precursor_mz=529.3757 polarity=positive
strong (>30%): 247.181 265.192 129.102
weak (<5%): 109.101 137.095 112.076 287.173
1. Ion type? [2M+H]+
2. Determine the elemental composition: C15H24N2O2
3. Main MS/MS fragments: 265.192 C15H25N2O2+, 247.181 C15H23N2O+, 129.102 C6H13N2O+
4. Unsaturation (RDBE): 5
5. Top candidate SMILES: O=C(CC1CC2CCC1C2)NCCC1CCC(=O)N1
6. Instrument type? Bruker timsTOF Pro 2
7. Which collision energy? 40 eV
8. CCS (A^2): 231.4
